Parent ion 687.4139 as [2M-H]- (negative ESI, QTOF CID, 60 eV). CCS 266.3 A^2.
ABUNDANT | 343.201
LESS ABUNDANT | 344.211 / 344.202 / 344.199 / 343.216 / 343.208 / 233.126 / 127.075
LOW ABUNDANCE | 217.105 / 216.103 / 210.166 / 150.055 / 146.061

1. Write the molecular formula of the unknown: C20H28N2O3
2. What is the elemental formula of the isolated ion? C40H55N4O6-
3. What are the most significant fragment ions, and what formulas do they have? 343.201 C20H27N2O3-; 216.103 C13H14NO2-; 150.055 C8H8NO2-; 146.061 C9H8NO-
4. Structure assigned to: N-[1-(2-hydroxy-5-methylbenzoyl)piperidin-4-yl]cyclohexanecarboxamide
5. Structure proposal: Cc1ccc(O)c(C(=O)N2CCC(NC(=O)C3CCCCC3)CC2)c1
